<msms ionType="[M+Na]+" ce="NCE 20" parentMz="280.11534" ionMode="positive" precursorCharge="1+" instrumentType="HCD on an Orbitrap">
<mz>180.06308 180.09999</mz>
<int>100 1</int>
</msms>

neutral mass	257.1263
candidate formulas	C10H21F2NO2S (+0.1 ppm), C12H19NO5 (-0.8 ppm), C8H15F4N5 (-0.9 ppm), C7H20ClN5O3 (+2.5 ppm), C13H20FNOS (+4.5 ppm); 6 CHNOPSFCl formulas within 5 ppm
formula	C12H19NO5
fragments	180.06308 C7H11NNaO3+
groups	ester; imide; carbamate
name	1-Boc-D-Pyroglutamic acid ethyl ester
smiles	CCOC(=O)C1CCC(=O)N1C(=O)OC(C)(C)C
